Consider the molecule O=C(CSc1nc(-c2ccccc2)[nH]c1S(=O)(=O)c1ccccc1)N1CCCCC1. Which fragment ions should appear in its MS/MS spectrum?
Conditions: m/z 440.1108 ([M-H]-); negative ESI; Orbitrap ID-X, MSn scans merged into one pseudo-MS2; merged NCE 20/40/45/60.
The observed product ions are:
- abundant (>30%): 81.976 214.020 249.049
- less abundant (5-30%): 57.976 186.026 217.077 220.985 440.110
